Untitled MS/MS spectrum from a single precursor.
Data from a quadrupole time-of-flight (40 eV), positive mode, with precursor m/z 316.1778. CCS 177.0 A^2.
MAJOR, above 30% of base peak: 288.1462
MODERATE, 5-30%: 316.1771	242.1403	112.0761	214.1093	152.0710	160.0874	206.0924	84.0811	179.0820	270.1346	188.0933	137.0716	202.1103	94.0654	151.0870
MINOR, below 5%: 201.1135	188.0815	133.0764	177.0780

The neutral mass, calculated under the [M+H]+ assumption, is 316.1778 - 1.0073 = 315.1705 Da.
Formula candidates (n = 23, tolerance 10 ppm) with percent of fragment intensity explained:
C14H26N3O3P -2.1 ppm, 91%
C15H26ClN3O2 -2.6 ppm, 86%
C16H21N5O2 +3.2 ppm, 100%
Record: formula C16H21N5O2; mass accuracy +3.2 ppm; RDBE 9; chosen by fragment support.
Assigned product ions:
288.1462 C14H18N5O2+, loss of ethylene (C2H4)
242.1403 C13H16N5+, loss of C3H6O2
214.1093 C11H12N5+, loss of C5H10O2
206.0924 C10H12N3O2+, loss of C6H10N2
160.0874 C9H10N3+, loss of C7H12N2O2
112.0761 C6H10NO+, loss of C10H12N4O
84.0811 C5H10N+, loss of C11H12N4O2; tetrahydropyridinium (piperidine type)
Substructure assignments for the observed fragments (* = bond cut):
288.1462 *OC(=O)C1CCCN(c2cncc(-n3ccnc3C)n2)C1
242.1403 *C1CCCN(c2cncc(-n3ccnc3C)n2)C1
206.0924 *OC(=O)C1CCCN(c2cncc(*)n2)C1
160.0874 *c1cncc(N2CCCC(*)C2)n1
Structure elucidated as CCOC(=O)C1CCCN(c2cncc(-n3ccnc3C)n2)C1; its formula is C16H21N5O2.
